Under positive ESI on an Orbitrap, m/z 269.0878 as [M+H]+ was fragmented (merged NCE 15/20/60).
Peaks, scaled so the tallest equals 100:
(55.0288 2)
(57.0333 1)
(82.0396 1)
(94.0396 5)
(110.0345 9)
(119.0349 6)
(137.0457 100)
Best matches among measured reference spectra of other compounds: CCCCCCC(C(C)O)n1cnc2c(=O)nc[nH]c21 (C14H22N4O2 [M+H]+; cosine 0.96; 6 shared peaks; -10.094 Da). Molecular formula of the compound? C10H12N4O5. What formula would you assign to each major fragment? 137.0457 C5H5N4O+; 119.0349 C5H3N4+. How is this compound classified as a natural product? Carbohydrates / Nucleosides. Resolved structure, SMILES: O=c1nc[nH]c2c1ncn2C1OC(CO)C(O)C1O. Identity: inosine. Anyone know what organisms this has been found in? Homo sapiens, Fritillaria thunbergii, Escherichia coli, Caenorhabditis elegans and others.
